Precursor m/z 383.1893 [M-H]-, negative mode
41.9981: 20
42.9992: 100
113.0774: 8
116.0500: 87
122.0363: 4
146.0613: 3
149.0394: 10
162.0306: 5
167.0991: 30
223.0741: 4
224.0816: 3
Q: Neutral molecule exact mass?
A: 384.1969
Q: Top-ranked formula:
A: C19H25BN4O4
Q: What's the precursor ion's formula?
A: C19H24BN4O4-
Q: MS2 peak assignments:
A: 167.0991 C7H12BN2O2-; 162.0306 C7H4N3O2-; 146.0613 C9H8NO-; 122.0363 C5H4N3O-; 116.0500 C8H6N-; 113.0774 C5H10BO2-; 42.9992 BO2-; 41.9981 CNO-
Q: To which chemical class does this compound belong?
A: Carboxylic acids and derivatives / Amino acids, peptides, and analogues
Q: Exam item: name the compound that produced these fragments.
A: Bortezomib
Q: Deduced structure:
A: N(C(=O)C(Cc1ccccc1)NC(=O)c1cnccn1)C(CC(C)C)B(O)O
Q: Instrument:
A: Orbitrap ID-X
Q: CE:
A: NCE 60%
